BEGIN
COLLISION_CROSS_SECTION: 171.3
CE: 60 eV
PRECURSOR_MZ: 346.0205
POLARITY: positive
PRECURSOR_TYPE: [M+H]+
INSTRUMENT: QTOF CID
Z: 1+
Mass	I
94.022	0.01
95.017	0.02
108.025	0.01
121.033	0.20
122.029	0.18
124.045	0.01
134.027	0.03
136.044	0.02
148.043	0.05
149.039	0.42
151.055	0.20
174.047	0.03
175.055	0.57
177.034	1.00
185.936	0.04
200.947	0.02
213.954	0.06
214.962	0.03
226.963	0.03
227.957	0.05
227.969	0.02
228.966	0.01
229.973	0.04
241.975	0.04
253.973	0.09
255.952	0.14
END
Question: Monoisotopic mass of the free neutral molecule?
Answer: 345.0124
Question: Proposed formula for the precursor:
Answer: C12H14BrFN3O3+
Question: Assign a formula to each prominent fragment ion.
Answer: 255.952 C8H4BrFN3O+; 253.973 C9H6BrFN3+; 241.975 C8H6BrFN3+; 229.973 C7H6BrFN3+; 227.957 C7H4BrFN3+; 213.954 C7H4BrFN2+
Question: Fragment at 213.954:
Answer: C7H4BrFN2+
Question: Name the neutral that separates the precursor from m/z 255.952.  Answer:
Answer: C4H10O2
Question: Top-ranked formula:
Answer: C12H13BrFN3O3
Question: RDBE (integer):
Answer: 7
Question: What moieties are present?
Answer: amide; methoxy; benzene ring; imidazole; aryl fluoride; aryl bromide
Question: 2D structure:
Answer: COCC(OC)C(=O)Nc1nc2cc(Br)c(F)cc2[nH]1
